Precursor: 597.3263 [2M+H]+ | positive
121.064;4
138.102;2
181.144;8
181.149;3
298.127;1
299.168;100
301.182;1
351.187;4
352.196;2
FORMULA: C14H20F2N4O
SMILES: CC(C)(C)c1nnc2n1CCN(C(=O)C1CC1C(F)F)C2
INSTRUMENT: Bruker timsTOF Pro 2
COLLISION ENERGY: 20/40/60 eV combined
CCS: 243.4
